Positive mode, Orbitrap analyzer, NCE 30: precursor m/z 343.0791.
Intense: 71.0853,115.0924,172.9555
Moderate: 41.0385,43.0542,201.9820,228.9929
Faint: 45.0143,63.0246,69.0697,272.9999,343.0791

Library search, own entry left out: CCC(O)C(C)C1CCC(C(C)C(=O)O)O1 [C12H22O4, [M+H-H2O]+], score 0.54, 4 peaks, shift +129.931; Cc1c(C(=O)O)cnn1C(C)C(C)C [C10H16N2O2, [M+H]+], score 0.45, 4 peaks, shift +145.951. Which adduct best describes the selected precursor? [M+H-H2O]+. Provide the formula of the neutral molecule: C14H19BCl2N2O4. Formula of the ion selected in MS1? C14H18BCl2N2O3+. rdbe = 6. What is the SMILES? CC(C)CC(NC(=O)CNC(=O)c1cc(Cl)ccc1Cl)B(O)O. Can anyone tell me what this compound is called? Ixazomib.
